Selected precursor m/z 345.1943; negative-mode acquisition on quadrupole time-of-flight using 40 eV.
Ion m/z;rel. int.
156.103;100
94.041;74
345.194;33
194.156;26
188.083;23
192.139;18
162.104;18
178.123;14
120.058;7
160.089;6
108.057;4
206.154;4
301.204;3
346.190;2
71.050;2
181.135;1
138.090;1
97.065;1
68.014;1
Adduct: [M-H]-
Neutral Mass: 346.2005
Formula: C18H26N4O3
Fragments: 194.156 C12H20NO-, 156.103 C8H14NO2-, 94.041 C4H4N3-
Smiles: O=C(O)CCC1CCCN(C(=O)C2CCN(c3cnccn3)CC2)C1
